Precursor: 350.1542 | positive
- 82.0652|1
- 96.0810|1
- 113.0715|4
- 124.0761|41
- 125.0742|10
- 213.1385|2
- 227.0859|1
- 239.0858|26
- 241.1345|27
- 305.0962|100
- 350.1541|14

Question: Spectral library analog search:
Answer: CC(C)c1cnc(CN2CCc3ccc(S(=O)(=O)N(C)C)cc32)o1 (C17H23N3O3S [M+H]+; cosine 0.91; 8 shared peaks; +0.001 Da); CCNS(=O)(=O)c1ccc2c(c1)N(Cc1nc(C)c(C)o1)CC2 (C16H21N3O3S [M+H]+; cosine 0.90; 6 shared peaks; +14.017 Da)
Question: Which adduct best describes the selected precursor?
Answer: [M+H]+
Question: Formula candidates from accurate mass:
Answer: C12H26F3N3OS2 (0.0 ppm), C9H25ClFN7O2S (+1.8 ppm), C17H23N3O3S (+2.6 ppm); 61 CHNOPSFCl formulas within 10 ppm
Question: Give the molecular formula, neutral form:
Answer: C17H23N3O3S
Question: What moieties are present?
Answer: aniline nitrogen, sulfonamide, benzene ring
Question: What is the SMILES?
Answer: CCNS(=O)(=O)c1ccc2c(c1)N(Cc1ncc(C(C)C)o1)CC2
Question: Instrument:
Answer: Bruker timsTOF Pro 2
Question: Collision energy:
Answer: 20 eV
Question: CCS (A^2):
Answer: 182.7
